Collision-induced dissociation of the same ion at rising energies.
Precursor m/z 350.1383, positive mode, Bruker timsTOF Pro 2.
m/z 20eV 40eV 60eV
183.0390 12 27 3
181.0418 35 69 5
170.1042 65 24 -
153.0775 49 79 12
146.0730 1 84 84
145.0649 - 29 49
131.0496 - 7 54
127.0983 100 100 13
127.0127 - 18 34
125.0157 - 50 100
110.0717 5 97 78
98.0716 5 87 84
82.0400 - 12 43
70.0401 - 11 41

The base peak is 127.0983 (C5H11N4+) when the collision energy is low and 125.0157 (C7H6Cl+) when it is high.
Which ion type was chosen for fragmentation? [M+H]+. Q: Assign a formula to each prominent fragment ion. 181.0418 C10H10ClO+, 170.1042 C6H12N5O+, 153.0775 C6H9N4O+, 145.0649 C10H9O+, 131.0496 C9H7O+, 127.0983 C5H11N4+, 125.0157 C7H6Cl+, 110.0717 C5H8N3+. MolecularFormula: C16H20ClN5O2. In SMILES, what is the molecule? CCn1cnnc1CNC(=O)NC1CCCOc2cc(Cl)ccc21. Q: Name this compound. 1-(8-chloro-2,3,4,5-tetrahydro-1-benzoxepin-5-yl)-3-[(4-ethyl-4H-1,2,4-triazol-3-yl)methyl]urea.
